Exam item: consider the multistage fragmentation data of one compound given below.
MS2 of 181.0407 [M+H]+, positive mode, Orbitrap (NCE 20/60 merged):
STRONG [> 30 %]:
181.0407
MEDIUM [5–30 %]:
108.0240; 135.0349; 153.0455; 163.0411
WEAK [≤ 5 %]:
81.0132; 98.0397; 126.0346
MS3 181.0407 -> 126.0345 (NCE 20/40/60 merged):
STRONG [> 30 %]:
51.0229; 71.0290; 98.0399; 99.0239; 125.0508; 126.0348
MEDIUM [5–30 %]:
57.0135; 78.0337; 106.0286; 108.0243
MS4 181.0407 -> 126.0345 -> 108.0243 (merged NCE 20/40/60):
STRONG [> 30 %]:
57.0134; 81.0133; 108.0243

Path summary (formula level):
C8H6FN2O2+ -(C2HNO)-> C6H5FNO+ -(H2O)-> C6H3FN+
From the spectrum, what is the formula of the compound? C8H5FN2O2
Structure, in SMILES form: O=C(O)c1cc(F)cc2[nH]cnc12
